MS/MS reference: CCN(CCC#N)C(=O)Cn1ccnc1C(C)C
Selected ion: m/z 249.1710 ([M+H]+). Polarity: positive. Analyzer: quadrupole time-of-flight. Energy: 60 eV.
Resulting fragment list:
* 68.050 | 4 = C4H6N+
* 69.045 | 5 = C3H5N2+
* 81.045 | 33 = C4H5N2+
* 83.060 | 6 = C4H7N2+
* 95.060 | 41 = C5H7N2+
* 96.068 | 41 = C5H8N2+
* 107.060 | 14 = C6H7N2+
* 108.069 | 8 = C6H8N2+
* 109.076 | 100 = C6H9N2+
* 111.092 | 7 = C6H11N2+
* 123.092 | 30 = C7H11N2+
CCS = 156.4
